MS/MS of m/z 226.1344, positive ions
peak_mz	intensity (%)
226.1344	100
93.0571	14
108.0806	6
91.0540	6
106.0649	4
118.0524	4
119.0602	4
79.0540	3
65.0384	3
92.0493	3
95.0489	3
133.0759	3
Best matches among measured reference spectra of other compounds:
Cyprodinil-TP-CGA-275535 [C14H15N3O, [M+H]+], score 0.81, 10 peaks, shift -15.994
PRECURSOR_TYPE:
[M+H]+
Exact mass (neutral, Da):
225.1266
Candidate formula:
C14H15N3
2D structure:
Cc1cc(C2CC2)nc(Nc2ccccc2)n1
What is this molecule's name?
Cyprodinil
Instrument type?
Orbitrap ID-X
CE:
NCE 20/60 merged
